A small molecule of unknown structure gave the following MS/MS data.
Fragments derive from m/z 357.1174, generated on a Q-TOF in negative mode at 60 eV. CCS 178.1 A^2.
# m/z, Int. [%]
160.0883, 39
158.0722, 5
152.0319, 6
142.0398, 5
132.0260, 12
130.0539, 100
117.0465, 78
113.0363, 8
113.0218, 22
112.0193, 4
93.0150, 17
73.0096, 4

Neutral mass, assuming [M-H]-: 357.1174 + 1.0073 = 358.1247 Da.
formula_candidates=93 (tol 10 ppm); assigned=C18H16F2N4O2; error=+1.5 ppm; rdbe=12
Top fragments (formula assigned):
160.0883 C9H10N3-, loss of C9H5F2NO2
152.0319 C8H4F2N-, loss of C10H11N3O2
132.0260 C8H3FN-, loss of C10H12FN3O2
130.0539 C8H6N2-, loss of C10H9F2N2O2
113.0363 C4H5N2O2-, loss of C14H10F2N2
113.0218 C6H3F2-, loss of C12H12N4O2
93.0150 C6H2F-, loss of C12H13FN4O2
Fragment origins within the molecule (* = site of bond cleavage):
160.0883 *N(C)Cc1nc2ccccc2[nH]1
130.0539 *Cc1nc2ccccc2[nH]1
113.0363 *C(=O)NCC(=O)N(*)C
113.0218 *c1cc(F)cc(F)c1
Annotation: CN(Cc1nc2ccccc2[nH]1)C(=O)CNC(=O)c1cc(F)cc(F)c1, C18H16F2N4O2
